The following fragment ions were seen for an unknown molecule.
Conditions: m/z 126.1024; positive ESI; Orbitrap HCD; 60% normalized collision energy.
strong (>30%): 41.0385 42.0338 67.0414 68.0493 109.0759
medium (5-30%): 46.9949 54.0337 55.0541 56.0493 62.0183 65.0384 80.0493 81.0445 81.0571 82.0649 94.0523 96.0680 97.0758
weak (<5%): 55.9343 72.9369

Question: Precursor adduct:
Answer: [M+H]+
Question: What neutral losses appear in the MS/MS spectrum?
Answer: H3N (ammonia) to 109.0759
Question: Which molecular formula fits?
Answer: C6H11N3
Question: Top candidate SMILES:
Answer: Cn1cnc(CCN)c1
Question: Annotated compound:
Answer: 1-Methylhistamine
